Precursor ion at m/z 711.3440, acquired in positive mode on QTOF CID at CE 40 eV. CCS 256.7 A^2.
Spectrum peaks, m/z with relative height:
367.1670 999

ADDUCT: [2M+Na]+
FORMULA: C16H28N2O4S
